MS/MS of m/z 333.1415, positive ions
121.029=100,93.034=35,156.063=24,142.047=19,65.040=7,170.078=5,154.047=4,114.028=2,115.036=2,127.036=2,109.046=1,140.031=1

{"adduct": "[M+H]+", "neutral_mass": "332.1336", "candidate_formulas": "C9H20F3N6O2P (+1.4 ppm), C18H18F2N2O2 (+1.8 ppm), C13H21FN4O3S (+7.2 ppm); 62 CHNOPSFCl formulas within 10 ppm", "formula": "C18H18F2N2O2", "smiles": "O=C(c1ccccc1O)N1CCCN(c2ccc(F)c(F)c2)CC1", "name": "2-[4-(3,4-difluorophenyl)-1,4-diazepane-1-carbonyl]phenol", "instrument": "Bruker timsTOF Pro 2", "collision_energy": "60 eV", "ccs": "172.8"}
